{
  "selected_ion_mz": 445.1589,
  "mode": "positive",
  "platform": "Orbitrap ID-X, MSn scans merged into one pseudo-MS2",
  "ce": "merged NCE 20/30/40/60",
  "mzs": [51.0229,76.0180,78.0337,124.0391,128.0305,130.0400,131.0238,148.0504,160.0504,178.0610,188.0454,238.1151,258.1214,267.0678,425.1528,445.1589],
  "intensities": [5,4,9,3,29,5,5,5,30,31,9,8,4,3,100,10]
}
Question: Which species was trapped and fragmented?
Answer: [M+H]+
Question: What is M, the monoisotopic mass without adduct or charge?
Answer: 444.1522
Question: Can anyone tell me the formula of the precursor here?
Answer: C21H20F3N6O2+
Question: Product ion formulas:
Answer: 425.1528 C21H19F2N6O2+; 188.0454 C9H6N3O2+; 160.0504 C8H6N3O+; 128.0305 C6H4F2N+; 78.0337 C5H4N+
Question: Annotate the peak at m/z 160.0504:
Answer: C8H6N3O+
Question: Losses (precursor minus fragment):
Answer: FH (hydrogen fluoride) to 425.1528
Question: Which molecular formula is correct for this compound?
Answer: C21H19F3N6O2
Question: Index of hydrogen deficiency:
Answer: 14
Question: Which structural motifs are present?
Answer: amide; pyridine; pyrrolidine; pyrimidine; trifluoromethyl
Question: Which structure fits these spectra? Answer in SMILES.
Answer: O=C(Cn1cnc2ncccc2c1=O)N1CC2CN(c3ccc(C(F)(F)F)cn3)CC2C1
